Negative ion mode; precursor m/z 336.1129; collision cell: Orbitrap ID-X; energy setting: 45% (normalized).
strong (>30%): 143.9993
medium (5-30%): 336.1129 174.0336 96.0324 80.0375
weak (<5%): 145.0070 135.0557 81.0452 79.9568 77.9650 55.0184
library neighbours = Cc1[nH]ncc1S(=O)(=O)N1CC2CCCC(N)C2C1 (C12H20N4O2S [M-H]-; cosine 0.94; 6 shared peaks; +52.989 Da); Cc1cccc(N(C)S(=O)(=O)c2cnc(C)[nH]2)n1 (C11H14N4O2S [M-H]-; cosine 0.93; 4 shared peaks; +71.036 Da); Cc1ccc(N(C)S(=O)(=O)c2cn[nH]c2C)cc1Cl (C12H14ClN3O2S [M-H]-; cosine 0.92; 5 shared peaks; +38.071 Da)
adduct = [M-H]-
neutral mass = 337.1209
candidate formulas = C8H22Cl2FN7O2 (+1.7 ppm), C14H19N5O3S (-2.0 ppm), C22H15N3O (-4.0 ppm); 29 CHNOPSFCl formulas within 5 ppm
formula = C14H19N5O3S
precursor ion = C14H18N5O3S-
fragments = 174.0336 C5H8N3O2S-; 80.0375 C4H4N2-
smiles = N1(c2cc(OC)ccn2)CCN(S(=O)(=O)c2cn[nH]c2C)CC1
